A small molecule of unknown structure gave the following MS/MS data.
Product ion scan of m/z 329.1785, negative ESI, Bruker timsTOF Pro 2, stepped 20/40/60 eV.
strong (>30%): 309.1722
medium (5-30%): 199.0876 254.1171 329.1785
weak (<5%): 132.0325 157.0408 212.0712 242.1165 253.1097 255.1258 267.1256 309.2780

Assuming [M-H]-, what neutral mass results? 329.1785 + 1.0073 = 330.1858 Da.
For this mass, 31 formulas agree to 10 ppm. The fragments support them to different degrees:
C10H25ClF2N8 -0.3 ppm, 96%
C18H23FN4O +0.6 ppm, 96%
C14H28F2O6 +1.2 ppm, 86%
C8H21F3N10O +1.8 ppm, 92%
In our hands C18H23FN4O and C10H25ClF2N8 covered the product ions equally; we went with C18H23FN4O (+0.6 ppm, RDBE 9).
Diagnostic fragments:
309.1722 C18H21N4O-, loss of hydrogen fluoride (FH)
254.1171 C14H14N4O-, loss of C4H8F
Fragment-to-structure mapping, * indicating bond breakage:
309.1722 *c1ccc(-c2nnc3n2CCCCC3)cc1NC(=O)CCCC
254.1171 *C(=O)Nc1cc(-c2nnc3n2CCCCC3)ccc1*
Hence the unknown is CCCCC(=O)Nc1cc(-c2nnc3n2CCCCC3)ccc1F, corresponding to C18H23FN4O.
